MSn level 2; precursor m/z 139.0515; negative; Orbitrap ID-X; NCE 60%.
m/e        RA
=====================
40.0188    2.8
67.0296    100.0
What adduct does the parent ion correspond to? [M-H]-. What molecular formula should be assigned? C6H8N2O2. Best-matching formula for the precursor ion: C6H7N2O2-. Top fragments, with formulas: 67.0296 C3H3N2-. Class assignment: Azoles. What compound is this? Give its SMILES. O=C(O)CCn1ccnc1.
